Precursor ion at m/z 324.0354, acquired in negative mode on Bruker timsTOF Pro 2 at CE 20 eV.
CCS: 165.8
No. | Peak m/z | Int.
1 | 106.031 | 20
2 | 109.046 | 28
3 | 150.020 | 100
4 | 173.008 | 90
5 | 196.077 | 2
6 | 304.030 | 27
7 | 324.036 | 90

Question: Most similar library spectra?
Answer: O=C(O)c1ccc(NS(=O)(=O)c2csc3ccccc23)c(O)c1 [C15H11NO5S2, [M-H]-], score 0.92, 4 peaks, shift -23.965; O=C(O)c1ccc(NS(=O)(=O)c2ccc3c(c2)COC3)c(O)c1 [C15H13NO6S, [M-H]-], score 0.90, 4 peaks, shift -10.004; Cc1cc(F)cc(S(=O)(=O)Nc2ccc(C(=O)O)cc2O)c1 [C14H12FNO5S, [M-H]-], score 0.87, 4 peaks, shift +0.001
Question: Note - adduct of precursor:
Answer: [M-H]-
Question: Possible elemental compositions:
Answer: C14H12FNO5S (+2.0 ppm), C9H12F5NO4S (+6.0 ppm), C15H13F2NOS2 (+6.2 ppm); 83 CHNOPSFCl formulas within 10 ppm
Question: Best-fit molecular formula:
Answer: C14H12FNO5S
Question: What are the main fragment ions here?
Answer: 304.030 C14H10NO5S-; 173.008 C7H6FO2S-; 150.020 C7H4NO3-; 109.046 C7H6F-
Question: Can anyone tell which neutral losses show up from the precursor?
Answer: FH (hydrogen fluoride) to 304.030
Question: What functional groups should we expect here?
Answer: carboxylic acid; phenol; aniline nitrogen; sulfonamide; benzene ring; aryl fluoride
Question: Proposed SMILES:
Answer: Cc1cccc(F)c1S(=O)(=O)Nc1ccc(C(=O)O)cc1O
